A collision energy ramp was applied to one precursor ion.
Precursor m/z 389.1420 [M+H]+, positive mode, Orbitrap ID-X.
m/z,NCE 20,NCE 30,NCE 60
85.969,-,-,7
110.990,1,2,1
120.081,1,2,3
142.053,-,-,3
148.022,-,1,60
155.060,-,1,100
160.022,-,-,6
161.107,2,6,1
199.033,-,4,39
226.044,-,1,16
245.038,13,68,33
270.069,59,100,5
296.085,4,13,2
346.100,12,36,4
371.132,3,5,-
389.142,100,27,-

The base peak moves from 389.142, C22H21N4OS+, at the lowest energy to 155.060, C10H7N2+, at the highest.
Exercise: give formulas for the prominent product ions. 346.100 C20H16N3OS+, 296.085 C16H14N3OS+, 270.069 C14H12N3OS+, 226.044 C12H8N3S+, 199.033 C11H7N2S+, 155.060 C10H7N2+. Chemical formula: C22H20N4OS. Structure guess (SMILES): O=C(c1csc(-c2cc3ccccc3[nH]2)n1)N1CCN(c2ccccc2)CC1.
